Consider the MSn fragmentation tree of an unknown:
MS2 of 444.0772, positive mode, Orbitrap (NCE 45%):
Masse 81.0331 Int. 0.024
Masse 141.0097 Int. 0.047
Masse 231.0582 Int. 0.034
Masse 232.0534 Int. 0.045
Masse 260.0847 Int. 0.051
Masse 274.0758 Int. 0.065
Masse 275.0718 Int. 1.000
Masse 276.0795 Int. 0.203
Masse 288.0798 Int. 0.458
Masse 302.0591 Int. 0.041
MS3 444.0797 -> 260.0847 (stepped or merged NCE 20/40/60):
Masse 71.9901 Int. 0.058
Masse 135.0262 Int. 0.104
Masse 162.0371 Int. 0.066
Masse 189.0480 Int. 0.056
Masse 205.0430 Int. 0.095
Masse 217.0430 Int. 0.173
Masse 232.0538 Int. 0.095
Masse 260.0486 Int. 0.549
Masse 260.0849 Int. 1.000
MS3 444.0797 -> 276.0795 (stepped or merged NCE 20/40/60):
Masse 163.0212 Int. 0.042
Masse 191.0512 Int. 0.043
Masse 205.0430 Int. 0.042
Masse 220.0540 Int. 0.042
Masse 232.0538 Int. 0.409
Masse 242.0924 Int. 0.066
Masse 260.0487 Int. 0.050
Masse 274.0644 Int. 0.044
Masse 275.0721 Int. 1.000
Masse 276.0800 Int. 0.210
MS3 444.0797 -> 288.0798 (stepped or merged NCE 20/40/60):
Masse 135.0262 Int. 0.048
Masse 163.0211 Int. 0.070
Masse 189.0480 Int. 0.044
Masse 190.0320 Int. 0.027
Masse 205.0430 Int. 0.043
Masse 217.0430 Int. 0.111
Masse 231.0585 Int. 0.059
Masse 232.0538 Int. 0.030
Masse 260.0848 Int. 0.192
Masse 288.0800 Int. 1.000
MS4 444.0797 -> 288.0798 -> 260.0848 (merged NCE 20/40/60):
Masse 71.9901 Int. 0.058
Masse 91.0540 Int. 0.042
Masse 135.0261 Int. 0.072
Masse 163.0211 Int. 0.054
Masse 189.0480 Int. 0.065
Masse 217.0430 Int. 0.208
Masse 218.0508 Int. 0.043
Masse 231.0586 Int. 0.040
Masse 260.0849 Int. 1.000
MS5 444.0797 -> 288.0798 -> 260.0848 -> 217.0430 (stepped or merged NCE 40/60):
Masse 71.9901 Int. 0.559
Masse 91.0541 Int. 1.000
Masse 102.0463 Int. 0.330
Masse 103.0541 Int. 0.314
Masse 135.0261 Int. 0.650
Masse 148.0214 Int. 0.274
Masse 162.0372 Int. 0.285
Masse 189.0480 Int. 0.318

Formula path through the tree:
C21H19ClN3O4S+ -(C8H5ClO3)-> C13H14N3OS+
C21H19ClN3O4S+ -(C8H5ClO2)-> C13H14N3O2S+
C21H19ClN3O4S+ -(C7H5ClO2)-> C14H14N3O2S+ -(CO)-> C13H14N3OS+ -(C2H5N)-> C11H9N2OS+
- PRECURSOR_TYPE: [M+H]+
- Which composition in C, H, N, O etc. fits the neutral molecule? C21H18ClN3O4S
- Any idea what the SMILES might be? c1(C)sc(NC(=O)COc2ccc(Cl)cc2)nc1-c1ccc2c(c1)NC(=O)C(C)O2
